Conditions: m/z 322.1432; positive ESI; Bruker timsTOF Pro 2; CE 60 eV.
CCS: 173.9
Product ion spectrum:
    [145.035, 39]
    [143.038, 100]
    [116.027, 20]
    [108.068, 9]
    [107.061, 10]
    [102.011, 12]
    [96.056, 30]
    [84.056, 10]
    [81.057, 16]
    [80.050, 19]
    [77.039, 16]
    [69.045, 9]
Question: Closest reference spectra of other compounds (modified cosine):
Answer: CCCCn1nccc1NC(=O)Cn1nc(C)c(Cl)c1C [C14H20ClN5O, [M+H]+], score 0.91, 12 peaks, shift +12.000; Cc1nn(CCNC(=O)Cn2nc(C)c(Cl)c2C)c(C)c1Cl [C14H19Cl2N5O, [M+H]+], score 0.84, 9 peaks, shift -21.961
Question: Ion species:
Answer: [M+H]+
Question: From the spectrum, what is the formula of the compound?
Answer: C15H20ClN5O
Question: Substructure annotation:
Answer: amide, pyrazole, aryl chloride
Question: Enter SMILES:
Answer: Cc1nn(CC(=O)Nc2ccnn2C(C)C2CC2)c(C)c1Cl
